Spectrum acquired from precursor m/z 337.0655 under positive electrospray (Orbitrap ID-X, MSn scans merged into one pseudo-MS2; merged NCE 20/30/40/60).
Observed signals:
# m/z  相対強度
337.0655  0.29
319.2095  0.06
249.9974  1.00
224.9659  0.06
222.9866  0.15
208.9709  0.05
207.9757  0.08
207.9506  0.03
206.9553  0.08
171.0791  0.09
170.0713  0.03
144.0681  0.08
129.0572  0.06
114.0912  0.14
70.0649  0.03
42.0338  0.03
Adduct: [M+H]+
Formula: C14H17BrN4O
Fragments: 249.9974 C10H9BrN3+, 208.9709 C8H6BrN2+, 206.9553 C8H4BrN2+, 171.0791 C10H9N3+, 170.0713 C10H8N3+, 114.0912 C6H12NO+, 70.0649 C4H8N+
Smiles: Brc1ccc2nc(NCCN3CCOCC3)ncc2c1
Name: 6-bromo-N-[2-(morpholin-4-yl)ethyl]quinazolin-2-amine
